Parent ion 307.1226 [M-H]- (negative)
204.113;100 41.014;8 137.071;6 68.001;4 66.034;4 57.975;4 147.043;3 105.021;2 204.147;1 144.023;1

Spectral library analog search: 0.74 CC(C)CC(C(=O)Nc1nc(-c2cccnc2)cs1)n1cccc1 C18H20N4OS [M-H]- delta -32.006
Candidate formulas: C9H20F4N4OS (+1.6 ppm), C14H20N4O2S (-2.7 ppm), C12H14F2N8 (-3.5 ppm), C22H16N2 (-4.8 ppm); 16 CHNOPSFCl formulas within 5 ppm
From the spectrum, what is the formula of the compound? C14H20N4O2S
Looking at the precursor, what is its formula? C14H19N4O2S-
Which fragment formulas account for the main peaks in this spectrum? 137.071 C7H9N2O-; 66.034 C4H4N-
Q: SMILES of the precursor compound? COCc1nnc(NC(=O)C(CC(C)C)n2cccc2)s1
Instrument: Orbitrap ID-X
CE: NCE 60
